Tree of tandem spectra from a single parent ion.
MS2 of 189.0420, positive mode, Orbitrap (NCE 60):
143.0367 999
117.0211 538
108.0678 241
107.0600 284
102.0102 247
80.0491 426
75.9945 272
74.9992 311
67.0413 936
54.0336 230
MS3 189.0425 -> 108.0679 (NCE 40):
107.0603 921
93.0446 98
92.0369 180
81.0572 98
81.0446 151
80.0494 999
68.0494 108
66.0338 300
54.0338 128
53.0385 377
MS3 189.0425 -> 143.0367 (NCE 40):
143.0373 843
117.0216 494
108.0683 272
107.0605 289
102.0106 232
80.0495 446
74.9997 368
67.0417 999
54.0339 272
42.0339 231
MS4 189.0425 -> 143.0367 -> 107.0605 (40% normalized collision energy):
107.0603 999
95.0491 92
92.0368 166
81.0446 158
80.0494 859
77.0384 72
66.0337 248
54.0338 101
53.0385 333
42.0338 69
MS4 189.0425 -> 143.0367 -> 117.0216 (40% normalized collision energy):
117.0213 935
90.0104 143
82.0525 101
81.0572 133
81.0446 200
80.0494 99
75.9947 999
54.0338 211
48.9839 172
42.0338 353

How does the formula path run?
C7H10ClN2O2+ -(CH2ClO2)-> C6H8N2+
C7H10ClN2O2+ -(CH2O2)-> C6H8ClN2+ -(ClH)-> C6H7N2+
C7H10ClN2O2+ -(CH2O2)-> C6H8ClN2+ -(C2H2)-> C4H6ClN2+
Q: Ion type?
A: [M+H]+
Q: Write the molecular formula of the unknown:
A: C7H9ClN2O2
Q: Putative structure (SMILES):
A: C(C)(C(=O)O)n1cc(Cl)c(C)n1
Q: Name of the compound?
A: 2-(4-chloro-3-methyl-1H-pyrazol-1-yl)propanoic acid
